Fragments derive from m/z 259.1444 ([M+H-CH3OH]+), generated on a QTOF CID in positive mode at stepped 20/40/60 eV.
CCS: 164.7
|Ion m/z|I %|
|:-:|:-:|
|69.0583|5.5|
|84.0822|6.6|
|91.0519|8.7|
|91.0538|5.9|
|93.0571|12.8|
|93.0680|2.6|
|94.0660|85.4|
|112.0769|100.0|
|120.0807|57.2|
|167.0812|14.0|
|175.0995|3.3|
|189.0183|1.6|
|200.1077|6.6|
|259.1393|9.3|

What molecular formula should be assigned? C16H22N2O3
Putative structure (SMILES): COCc1ccc(CNC(=O)C2CC3OCCC3N2)cc1
